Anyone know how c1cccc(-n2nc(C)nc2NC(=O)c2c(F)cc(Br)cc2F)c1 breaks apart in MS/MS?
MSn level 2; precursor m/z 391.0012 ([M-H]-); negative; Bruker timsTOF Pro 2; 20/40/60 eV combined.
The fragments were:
Large: 170.9250 [C6HBrF-] 190.9310 [C6H2BrF2-] 329.9687
Medium: 78.9194 [Br-] 343.9843 [C15H8BrFN3O-] 370.9962 [C16H9BrFN4O-]
Small: 250.0433 251.0478
Collision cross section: 179.2
